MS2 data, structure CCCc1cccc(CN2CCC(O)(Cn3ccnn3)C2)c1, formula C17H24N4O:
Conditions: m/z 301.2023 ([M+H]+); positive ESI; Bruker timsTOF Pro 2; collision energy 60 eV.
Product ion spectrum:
> 30 %: 91.0551 [C7H7+]; 105.0709 [C8H9+]; 133.1019 [C10H13+]
5–30 %: 77.0400 [C6H5+]; 79.0554 [C6H7+]; 103.0552 [C8H7+]; 104.0626 [C8H8+]; 117.0708 [C9H9+]
